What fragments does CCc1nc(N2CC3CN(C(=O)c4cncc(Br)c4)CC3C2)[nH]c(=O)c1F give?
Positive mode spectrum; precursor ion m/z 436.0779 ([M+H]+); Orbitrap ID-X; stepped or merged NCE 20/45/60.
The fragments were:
44.0495 9
96.0443 3
155.9442 27
164.0818 2
170.0725 3
171.9756 4
173.9549 33
183.9392 87
184.0880 7
185.9548 4
188.0819 7
208.0882 10
222.1039 2
265.1097 3
321.0345 3
416.0718 16
436.0777 100
